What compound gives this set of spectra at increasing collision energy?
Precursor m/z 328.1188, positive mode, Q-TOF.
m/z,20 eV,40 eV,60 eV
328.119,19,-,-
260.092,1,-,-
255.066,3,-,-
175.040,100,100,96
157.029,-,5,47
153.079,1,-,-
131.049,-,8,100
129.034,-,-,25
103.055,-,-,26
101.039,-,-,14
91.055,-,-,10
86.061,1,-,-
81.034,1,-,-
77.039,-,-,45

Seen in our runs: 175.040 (C10H7O3+) tops the low-energy scan, 131.049 (C9H7O+) tops the high-energy scan.
{"adduct": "[M+H]+", "fragments": "175.040 C10H7O3+; 157.029 C10H5O2+; 131.049 C9H7O+; 129.034 C9H5O+; 103.055 C8H7+; 101.039 C8H5+; 91.055 C7H7+; 77.039 C6H5+", "formula": "C18H17NO5", "name": "5-{[2-(furan-2-yl)morpholin-4-yl]methyl}-1-benzofuran-2-carboxylic acid", "smiles": "O=C(O)c1cc2cc(CN3CCOC(c4ccco4)C3)ccc2o1"}
